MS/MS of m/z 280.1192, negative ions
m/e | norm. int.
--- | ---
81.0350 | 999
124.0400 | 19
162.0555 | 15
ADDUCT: [M-H]-
CANDIDATE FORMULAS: C10H15F4N5 (+0.4 ppm), C14H19NO5 (+0.5 ppm), C7H16F5N5O (-3.6 ppm), C12H16FN5O2 (-8.3 ppm), C18H19NS (+9.4 ppm); 15 CHNOPSFCl formulas within 10 ppm
FORMULA: C14H19NO5
GROUPS: carboxylic acid; amide; furan
SMILES: Cc1cc(C(=O)N(CCC(=O)O)CC2CCCO2)co1
INSTRUMENT: Bruker timsTOF Pro 2
COLLISION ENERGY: 60 eV
CCS: 171.1
